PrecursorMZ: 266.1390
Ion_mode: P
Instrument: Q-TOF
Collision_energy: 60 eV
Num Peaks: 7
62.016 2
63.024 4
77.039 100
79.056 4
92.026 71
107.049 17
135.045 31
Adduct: [M+H]+
Formula: C14H19NO4
Name: 2-[(4-methoxyphenyl)formamido]-3,3-dimethylbutanoic acid
Smiles: COc1ccc(C(=O)NC(C(=O)O)C(C)(C)C)cc1
